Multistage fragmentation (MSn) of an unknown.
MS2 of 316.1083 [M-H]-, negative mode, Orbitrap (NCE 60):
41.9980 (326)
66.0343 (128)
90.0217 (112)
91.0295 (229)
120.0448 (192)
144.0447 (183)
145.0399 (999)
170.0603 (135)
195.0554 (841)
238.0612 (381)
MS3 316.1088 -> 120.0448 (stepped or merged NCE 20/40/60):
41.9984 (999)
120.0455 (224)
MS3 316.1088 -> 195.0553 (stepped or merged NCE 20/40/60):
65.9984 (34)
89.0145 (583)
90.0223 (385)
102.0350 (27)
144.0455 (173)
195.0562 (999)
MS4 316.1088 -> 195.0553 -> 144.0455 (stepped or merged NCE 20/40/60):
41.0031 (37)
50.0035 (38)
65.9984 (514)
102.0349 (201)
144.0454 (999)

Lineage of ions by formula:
C19H14N3O2- -(C12H8N2O)-> C7H6NO-
C19H14N3O2- -(C7H7NO)-> C12H7N2O- -(C3HN)-> C9H6NO-
formula: C19H15N3O2
smiles: O=C(Nc1cccc(NC(=O)c2ccccc2)n1)c1ccccc1
